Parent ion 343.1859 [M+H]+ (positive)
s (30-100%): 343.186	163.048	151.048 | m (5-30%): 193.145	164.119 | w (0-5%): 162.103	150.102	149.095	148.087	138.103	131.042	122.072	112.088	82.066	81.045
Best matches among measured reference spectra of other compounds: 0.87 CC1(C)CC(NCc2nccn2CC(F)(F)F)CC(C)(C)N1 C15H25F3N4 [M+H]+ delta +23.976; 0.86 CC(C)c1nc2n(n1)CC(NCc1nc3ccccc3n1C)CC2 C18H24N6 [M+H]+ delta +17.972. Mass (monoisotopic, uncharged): 342.1780. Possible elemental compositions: C12H22F4N6O (-1.5 ppm), C15H21F3N6 (+1.9 ppm), C22H24F2O (-2.6 ppm); 43 CHNOPSFCl formulas within 10 ppm. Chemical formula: C15H21F3N6. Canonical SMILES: CC(C)c1nc2n(n1)CC(NCc1nccn1CC(F)(F)F)CC2. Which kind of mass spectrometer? Bruker timsTOF Pro 2. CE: 20/40/60 eV combined. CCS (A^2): 178.3.
